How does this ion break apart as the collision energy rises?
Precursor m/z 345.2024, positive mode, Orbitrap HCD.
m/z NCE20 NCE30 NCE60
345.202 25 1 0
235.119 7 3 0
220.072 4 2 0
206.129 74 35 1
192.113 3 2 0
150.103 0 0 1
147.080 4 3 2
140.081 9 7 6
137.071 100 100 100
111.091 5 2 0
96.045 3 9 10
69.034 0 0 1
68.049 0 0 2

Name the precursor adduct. [M+H]+. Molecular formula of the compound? C17H24N6O2. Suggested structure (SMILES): Cc1nn(C)c(C)c1C(=O)N1CCC(Oc2ccc(N(C)C)nn2)C1.
